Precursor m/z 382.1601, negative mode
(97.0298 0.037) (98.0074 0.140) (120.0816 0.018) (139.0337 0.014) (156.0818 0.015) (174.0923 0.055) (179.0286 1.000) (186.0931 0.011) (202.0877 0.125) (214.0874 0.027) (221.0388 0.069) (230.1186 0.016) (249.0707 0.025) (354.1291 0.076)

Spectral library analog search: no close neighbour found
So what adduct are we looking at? [M-H]-
Molecule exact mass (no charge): 383.1667
Formula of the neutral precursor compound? C21H25N3O2S
Q: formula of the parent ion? C21H24N3O2S-
Neutral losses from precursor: C2H4 (ethylene) to 354.1291
Elucidated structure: c1sc(C2(NC(=O)C3CC(=O)N(c4cccc(C)c4C)C3)CCC2)nc1C
MS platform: Bruker timsTOF Pro 2
Collision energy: 40 eV
Collision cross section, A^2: 201.8
